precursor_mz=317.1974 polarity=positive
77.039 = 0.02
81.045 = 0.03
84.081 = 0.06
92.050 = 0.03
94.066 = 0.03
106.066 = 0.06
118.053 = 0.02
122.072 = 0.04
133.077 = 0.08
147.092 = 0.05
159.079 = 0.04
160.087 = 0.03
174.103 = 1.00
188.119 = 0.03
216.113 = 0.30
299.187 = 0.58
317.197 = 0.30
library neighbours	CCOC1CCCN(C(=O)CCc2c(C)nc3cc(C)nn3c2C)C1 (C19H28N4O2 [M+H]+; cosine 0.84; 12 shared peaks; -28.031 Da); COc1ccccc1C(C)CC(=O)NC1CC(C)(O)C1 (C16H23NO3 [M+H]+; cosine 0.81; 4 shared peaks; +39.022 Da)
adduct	[M+H]+
formula	C17H24N4O2
smiles	Cc1cc2nc(C)c(CCC(=O)NCC(O)C3CC3)c(C)n2n1
name	N-(2-cyclopropyl-2-hydroxyethyl)-3-{2,5,7-trimethylpyrazolo[1,5-a]pyrimidin-6-yl}propanamide
instrument	Bruker timsTOF Pro 2
collision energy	20/40/60 eV combined
ccs	178.2
